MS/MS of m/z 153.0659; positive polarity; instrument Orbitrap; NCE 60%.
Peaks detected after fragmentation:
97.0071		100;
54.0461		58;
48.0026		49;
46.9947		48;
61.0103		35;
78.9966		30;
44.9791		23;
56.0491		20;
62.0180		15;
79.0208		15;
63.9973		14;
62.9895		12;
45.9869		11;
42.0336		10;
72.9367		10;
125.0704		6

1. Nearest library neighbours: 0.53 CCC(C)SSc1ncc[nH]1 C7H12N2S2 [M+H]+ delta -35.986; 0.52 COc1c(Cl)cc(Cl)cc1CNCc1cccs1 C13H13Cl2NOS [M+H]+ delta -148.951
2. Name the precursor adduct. [M+H-H2O]+
3. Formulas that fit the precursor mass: C7H10N2O3 (+0.3 ppm), C5H12F2N2S (+1.5 ppm)
4. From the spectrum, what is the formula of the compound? C7H10N2O3
